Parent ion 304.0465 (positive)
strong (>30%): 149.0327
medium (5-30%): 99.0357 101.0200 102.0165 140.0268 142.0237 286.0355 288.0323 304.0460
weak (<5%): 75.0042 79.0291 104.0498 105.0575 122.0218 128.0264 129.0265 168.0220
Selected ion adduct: [M+H]+. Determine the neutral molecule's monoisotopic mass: 303.0386. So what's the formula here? C12H9ClF3N3O. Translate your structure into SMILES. C(=O)(Cn1ccc(C(F)(F)F)n1)Nc1cccc(Cl)c1. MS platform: Bruker timsTOF Pro 2. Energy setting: stepped 20/40/60 eV. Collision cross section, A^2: 165.0.
